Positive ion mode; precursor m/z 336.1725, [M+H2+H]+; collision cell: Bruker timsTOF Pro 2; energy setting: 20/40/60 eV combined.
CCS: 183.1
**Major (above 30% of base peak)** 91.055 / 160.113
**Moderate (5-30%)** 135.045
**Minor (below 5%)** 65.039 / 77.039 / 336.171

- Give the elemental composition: C17H23N3O2S
- Detected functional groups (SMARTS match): methoxy; urea; benzene ring; thiazole
- Connectivity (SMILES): COc1ccc(CCCNC(=O)NCc2nc(C)c(C)s2)cc1
